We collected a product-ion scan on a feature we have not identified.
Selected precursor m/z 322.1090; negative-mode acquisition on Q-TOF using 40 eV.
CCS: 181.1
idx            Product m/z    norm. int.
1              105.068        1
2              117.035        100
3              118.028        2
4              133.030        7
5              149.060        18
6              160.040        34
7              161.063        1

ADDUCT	[M-H]-
FORMULA	C19H17NO4
SMILES	O=C(NCC(Cc1ccccc1)C(=O)O)c1coc2ccccc12
